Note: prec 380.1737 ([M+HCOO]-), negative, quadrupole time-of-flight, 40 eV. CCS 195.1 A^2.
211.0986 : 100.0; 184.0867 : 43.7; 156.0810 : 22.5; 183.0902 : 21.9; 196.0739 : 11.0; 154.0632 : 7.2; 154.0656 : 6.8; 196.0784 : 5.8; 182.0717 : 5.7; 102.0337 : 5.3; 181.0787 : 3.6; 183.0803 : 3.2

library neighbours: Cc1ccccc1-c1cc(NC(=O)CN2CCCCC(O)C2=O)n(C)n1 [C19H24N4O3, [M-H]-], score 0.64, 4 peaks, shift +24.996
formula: C19H21N5O
name: N-(cyclohex-3-en-1-yl)-3-(pyridin-4-yl)-5H,6H,7H,8H-pyrido[4,3-c]pyridazine-6-carboxamide
smiles: C(=O)(NC1CC=CCC1)N1CCc2nnc(-c3ccncc3)cc2C1
